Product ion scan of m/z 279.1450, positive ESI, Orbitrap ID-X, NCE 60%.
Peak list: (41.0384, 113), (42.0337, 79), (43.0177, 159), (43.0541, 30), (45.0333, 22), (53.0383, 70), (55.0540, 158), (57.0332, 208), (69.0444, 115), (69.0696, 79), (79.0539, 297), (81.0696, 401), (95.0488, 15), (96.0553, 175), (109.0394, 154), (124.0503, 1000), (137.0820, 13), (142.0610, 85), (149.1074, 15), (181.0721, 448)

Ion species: [M+H]+
Based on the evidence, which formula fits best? C13H18N4O3
SMILES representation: Cn1c(=O)c2c(ncn2CC2CCCOC2)n(C)c1=O
What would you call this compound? 1,3-Dimethyl-7-(oxan-3-ylmethyl)purine-2,6-dione
